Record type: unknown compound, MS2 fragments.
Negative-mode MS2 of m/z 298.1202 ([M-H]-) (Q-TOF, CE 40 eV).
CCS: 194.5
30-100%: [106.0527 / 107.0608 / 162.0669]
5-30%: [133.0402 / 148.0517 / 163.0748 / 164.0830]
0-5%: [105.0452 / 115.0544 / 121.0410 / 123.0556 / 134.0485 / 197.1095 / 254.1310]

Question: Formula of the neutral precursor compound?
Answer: C16H17N3O3
Question: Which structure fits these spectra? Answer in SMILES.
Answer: c1(C(=O)O)ccc(CN(C)C(=O)c2cnc(C)nc2C)cc1
